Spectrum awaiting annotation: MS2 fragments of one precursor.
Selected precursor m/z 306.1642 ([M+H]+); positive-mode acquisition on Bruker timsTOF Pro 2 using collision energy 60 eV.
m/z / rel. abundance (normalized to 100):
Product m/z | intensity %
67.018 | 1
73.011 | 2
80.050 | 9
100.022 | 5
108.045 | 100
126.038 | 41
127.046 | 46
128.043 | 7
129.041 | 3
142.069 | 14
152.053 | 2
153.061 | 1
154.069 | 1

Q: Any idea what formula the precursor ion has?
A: C16H24N3OS+
Q: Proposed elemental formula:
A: C16H23N3OS
Q: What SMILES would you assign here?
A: Cc1nc(C(C)C)sc1C(C)N(C)C(=O)c1cc[nH]c1C
